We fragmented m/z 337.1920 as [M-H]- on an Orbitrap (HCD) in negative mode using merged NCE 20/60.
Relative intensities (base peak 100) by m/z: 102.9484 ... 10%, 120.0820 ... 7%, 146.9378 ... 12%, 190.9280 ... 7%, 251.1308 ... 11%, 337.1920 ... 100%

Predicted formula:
C21H26N2O2
Which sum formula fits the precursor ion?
C21H25N2O2-
Enter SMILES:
C1COCCN1Cc1ccc(C(=O)Nc2ccccc2C(C)C)cc1
